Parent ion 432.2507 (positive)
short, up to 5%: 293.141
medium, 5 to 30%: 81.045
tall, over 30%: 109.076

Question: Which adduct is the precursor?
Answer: [M+H]+
Question: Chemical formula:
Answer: C24H29N7O
Question: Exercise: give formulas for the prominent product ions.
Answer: 109.076 C6H9N2+, 81.045 C4H5N2+
Question: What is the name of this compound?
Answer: CBP/p300-IN-3
Question: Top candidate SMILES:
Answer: CCN(CC)c1ccc(-c2nc3cc(C(=O)NC)ccc3n2Cc2ccn(CC)n2)cn1
Question: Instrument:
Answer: Orbitrap ID-X
Question: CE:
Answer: NCE 45%
